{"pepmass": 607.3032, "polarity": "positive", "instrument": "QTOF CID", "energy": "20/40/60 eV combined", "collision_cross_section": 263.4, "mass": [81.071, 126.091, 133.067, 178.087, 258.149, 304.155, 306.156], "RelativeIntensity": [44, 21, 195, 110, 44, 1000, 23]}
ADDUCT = [2M+H]+
NEUTRAL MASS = 303.1471
FORMULA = C17H21NO4
FRAGMENTS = 304.155 C17H22NO4+; 178.087 C10H12NO2+; 133.067 C9H9O+
RDBE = 8
NAME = 4-[2-(2,3-dihydro-1-benzofuran-5-yl)acetamido]cyclohexane-1-carboxylic acid
SMILES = O=C(Cc1ccc2c(c1)CCO2)NC1CCC(C(=O)O)CC1
